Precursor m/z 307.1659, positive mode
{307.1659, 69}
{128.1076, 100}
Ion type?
[M+H]+
Write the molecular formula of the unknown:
C16H22N2O4
Formula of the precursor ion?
C16H23N2O4+
Functional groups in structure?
amide, tertiary amine, benzene ring, morpholine
Proposed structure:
CC1CN(CC(=O)Nc2ccc3c(c2)OCCO3)CC(C)O1
Instrument:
Bruker timsTOF Pro 2
Which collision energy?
20 eV
Collision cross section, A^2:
178.5
